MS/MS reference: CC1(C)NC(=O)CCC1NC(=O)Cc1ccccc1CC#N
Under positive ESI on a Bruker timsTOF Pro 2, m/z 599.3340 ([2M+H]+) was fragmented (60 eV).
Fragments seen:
| Product m/z | Abundance |
| --- | --- |
| 70.0680 | 6 |
| 84.0821 | 8 |
| 85.0859 | 8 |
| 125.1082 | 27 |
| 126.0923 | 100 |
| 130.0676 | 5 |
| 158.0613 | 9 |
| 283.1424 | 2 |
Collision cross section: 240.5
